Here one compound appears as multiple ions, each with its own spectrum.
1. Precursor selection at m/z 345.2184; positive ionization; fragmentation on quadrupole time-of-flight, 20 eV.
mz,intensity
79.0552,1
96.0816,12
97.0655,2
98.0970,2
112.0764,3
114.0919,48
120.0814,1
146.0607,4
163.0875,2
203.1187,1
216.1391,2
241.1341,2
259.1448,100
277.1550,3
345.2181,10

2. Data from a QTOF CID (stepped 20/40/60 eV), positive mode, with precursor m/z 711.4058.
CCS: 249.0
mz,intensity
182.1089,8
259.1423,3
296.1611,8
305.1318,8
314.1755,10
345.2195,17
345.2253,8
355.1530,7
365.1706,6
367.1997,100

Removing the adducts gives 344.2111 from 345.2184 as [M+H]+; 344.2083 from 711.4058 as [2M+Na]+.
formula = C20H28N2O3
fragments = from the [M+H]+ precursor, 259.1448 C15H19N2O2+, 146.0607 C9H8NO+, 114.0919 C6H12NO+, 112.0764 C6H10NO+, 96.0816 C6H10N+
smiles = O=C(NCc1cccc(COC2CCCC2)c1)NC1CC2CCC1O2
